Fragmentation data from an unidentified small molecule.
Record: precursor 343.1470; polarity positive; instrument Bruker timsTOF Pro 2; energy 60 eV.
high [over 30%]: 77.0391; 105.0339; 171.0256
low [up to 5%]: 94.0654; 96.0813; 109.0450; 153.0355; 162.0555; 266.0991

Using [M+H]+, the arithmetic 343.1470 - 1.0073 gives 342.1397 Da for M.
Within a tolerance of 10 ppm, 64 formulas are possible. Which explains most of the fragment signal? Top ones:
C11H18N8O5 -0.9 ppm, 99%
C19H22N2O2S -1.4 ppm, 100%
C16H20F2N2O4 +1.8 ppm, 100%
C12H19FN8OS +3.1 ppm, 100%
C19H19FN2O3 +5.1 ppm, 100%
Fragment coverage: C16H20F2N2O4 equals C19H22N2O2S. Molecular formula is C16H20F2N2O4 (+1.8 ppm, RDBE 7).
Fragment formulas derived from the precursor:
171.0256 C8H5F2O2+, loss of C8H16N2O2
105.0339 C7H5O+, loss of C9H16F2N2O3
96.0813 C6H10N+, loss of C10H11F2NO4
77.0391 C6H5+, loss of C10H16F2N2O4; phenyl
Observed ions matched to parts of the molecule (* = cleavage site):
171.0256 *Cc1cccc2c1OC(F)(F)O2
Formula C16H20F2N2O4 - structure CNC(=O)CC1(O)CCCN(Cc2cccc3c2OC(F)(F)O3)C1.
